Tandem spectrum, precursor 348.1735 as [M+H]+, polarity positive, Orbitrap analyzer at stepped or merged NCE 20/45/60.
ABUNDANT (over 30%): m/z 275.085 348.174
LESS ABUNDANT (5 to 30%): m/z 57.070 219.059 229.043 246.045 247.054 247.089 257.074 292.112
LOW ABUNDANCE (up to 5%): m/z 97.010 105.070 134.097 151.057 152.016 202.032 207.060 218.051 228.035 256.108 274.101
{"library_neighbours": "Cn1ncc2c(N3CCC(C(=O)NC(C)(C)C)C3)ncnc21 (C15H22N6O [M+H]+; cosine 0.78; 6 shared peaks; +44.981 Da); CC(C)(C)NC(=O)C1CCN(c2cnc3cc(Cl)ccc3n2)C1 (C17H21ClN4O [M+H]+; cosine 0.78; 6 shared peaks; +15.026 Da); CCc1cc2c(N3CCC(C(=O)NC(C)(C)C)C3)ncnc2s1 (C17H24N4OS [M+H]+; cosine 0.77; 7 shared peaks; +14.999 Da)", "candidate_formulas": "C18H25N3O2S (-1.5 ppm), C18H22F5N (-2.9 ppm), C14H28ClF2NO4 (-3.7 ppm), C9H24F2N7O3P (+4.6 ppm); 27 CHNOPSFCl formulas within 5 ppm", "formula": "C18H25N3O2S", "fragments": "292.112 C14H18N3O2S+; 275.085 C14H15N2O2S+; 247.089 C13H15N2OS+; 247.054 C12H11N2O2S+; 246.045 C12H10N2O2S+; 229.043 C12H9N2OS+; 219.059 C11H11N2OS+; 57.070 C4H9+", "smiles": "CCOc1ccc2nc(N3CCC(C(=O)NC(C)(C)C)C3)sc2c1"}
